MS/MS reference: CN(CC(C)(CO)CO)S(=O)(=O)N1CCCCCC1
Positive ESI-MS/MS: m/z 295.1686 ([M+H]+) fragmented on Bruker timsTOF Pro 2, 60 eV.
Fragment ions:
(67.041,0.03)
(68.049,0.17)
(69.070,0.16)
(70.065,0.73)
(79.054,0.11)
(80.050,0.08)
(81.058,0.08)
(81.069,0.04)
(82.066,0.38)
(83.073,0.26)
(84.081,0.29)
(85.065,0.04)
(86.096,0.11)
(94.067,0.03)
(96.081,0.28)
(98.097,1.00)
(100.112,0.12)
(108.011,0.36)
(124.007,0.23)
(162.058,0.05)
Collision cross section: 161.7
